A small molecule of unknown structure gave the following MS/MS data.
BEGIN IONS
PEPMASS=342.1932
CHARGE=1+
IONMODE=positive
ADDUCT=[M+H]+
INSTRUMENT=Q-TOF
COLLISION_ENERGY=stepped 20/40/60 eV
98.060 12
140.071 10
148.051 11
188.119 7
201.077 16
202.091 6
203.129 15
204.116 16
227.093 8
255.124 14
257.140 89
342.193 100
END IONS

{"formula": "C18H23N5O2", "rdbe": "10", "smiles": "O=C1CCCN1CCc1nc(-c2ccc(N3CCCCC3)nc2)no1"}
